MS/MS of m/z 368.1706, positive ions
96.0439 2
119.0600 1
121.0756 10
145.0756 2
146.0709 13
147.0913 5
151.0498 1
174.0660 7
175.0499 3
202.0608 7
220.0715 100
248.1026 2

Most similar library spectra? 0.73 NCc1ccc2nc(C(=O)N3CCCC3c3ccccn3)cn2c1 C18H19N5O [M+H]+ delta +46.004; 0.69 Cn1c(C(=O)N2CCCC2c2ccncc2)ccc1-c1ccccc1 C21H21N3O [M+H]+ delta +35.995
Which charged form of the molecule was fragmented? [M+H]+
Give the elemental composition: C19H21N5O3
Main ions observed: 220.0715 C10H10N3O3+, 146.0709 C8H8N3+, 121.0756 C7H9N2+
Q: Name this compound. ETHYL 6-METHYL-4-[4-(PYRIDIN-2-YL)PIPERAZIN-1-YL]FURO[2,3-D]PYRIMIDINE-5-CARBOXYLATE
Predicted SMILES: CCOC(=O)c1c(C)oc2ncnc(N3CCN(c4ccccn4)CC3)c12
MS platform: Orbitrap ID-X
CE: 60% (normalized)
